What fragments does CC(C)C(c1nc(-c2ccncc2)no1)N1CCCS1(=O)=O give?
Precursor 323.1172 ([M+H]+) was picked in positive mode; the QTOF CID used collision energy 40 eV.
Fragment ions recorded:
105.0452;100% [C6H5N2+]
176.0749;73% [C7H14NO2S+]
188.0824;64% [C10H10N3O+]
231.1250;28% [C12H15N4O+]
148.0510;18% [C7H6N3O+]
84.0809;17% [C5H10N+]
323.1177;15% [C14H19N4O3S+]
110.0975;14% [C7H12N+]
121.0400;14% [C6H5N2O+]
112.1126;12% [C7H14N+]
96.0812;9% [C6H10N+]
203.1060;9%
120.0561;4% [C6H6N3+]
107.0162;4% [C3H7O2S+]
161.0589;3%
134.0272;3% [C4H8NO2S+]
CCS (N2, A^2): 180.5
